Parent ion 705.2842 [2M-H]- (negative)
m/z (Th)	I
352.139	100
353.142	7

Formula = C16H18F3N5O
Fragments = 352.139 C16H17F3N5O-
Instrument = Bruker timsTOF Pro 2
Collision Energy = 20/40/60 eV combined
Ccs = 244.3
